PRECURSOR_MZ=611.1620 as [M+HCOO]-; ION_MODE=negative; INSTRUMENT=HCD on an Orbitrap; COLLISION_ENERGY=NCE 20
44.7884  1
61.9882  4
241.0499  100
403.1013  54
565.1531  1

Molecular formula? C26H30O14
Which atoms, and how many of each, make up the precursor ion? C27H31O16-
MS2 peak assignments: 241.0499 C14H9O4-
Which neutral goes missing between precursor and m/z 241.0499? C13H22O12
Structural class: Phenylpropanoids and polyketides / 2-arylbenzofuran flavonoids
Which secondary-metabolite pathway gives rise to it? Shikimates and Phenylpropanoids > Isoflavonoids > 2-arylbenzofurans
Predicted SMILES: C1(CO)OC(Oc2ccc3cc(-c4cc(O)cc(OC5OC(CO)C(O)C(O)C5O)c4)oc3c2)C(O)C(O)C1O
Identify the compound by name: Mulberroside F
Most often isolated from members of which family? Moraceae
